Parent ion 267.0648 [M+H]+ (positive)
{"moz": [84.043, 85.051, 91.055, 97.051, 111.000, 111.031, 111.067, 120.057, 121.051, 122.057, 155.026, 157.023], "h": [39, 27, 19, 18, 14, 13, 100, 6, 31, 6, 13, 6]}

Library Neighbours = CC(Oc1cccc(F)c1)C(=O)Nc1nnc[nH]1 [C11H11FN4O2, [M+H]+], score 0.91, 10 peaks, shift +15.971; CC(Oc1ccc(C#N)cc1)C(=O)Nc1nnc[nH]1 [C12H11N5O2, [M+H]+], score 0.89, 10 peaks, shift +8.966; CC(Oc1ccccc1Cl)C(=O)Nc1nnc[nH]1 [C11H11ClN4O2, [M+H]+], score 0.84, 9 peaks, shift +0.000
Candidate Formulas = C6H14ClF3N4S (-1.7 ppm), C11H11ClN4O2 (+1.8 ppm), C8H15Cl2F3N2 (+4.1 ppm), C6H12Cl2N8 (+5.0 ppm); 36 CHNOPSFCl formulas within 10 ppm
Formula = C11H11ClN4O2
Precursor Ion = C11H12ClN4O2+
Groups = amide, benzene ring, aryl chloride
Smiles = n1c[nH]c(NC(=O)C(C)Oc2cccc(Cl)c2)n1
Instrument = Bruker timsTOF Pro 2
Collision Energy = 40 eV
Ccs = 166.1
